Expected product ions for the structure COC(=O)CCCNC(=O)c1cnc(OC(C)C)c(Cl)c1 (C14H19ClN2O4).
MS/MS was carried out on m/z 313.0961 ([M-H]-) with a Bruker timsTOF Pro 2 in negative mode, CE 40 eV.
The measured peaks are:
strong (>30%): 127.9914 [C5H3ClNO-]
medium (5-30%): 82.0293 [C4H4NO-] 145.0392 [C8H5N2O-]
weak (<5%): 126.9832 [C5H2ClNO-] 170.0372 [C8H9ClNO-] 209.0137 [C9H6ClN2O2-] 281.0654
